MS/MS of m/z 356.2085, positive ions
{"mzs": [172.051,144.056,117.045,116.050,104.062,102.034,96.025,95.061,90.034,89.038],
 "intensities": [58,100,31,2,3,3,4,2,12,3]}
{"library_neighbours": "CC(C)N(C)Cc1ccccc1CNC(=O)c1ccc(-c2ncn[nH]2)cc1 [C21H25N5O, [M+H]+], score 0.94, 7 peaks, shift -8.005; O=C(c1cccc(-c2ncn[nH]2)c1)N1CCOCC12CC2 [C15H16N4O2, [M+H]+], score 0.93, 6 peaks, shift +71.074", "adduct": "[M+H]+", "formula": "C19H25N5O2", "precursor_ion": "C19H26N5O2+", "fragments": "172.051 C9H6N3O+, 144.056 C8H6N3+, 90.034 C6H4N+", "smiles": "CC1CN(C2CCN(C(=O)c3ccc(-c4ncn[nH]4)cc3)CC2)CCO1", "instrument": "Bruker timsTOF Pro 2", "collision_energy": "60 eV", "ccs": "186.8"}
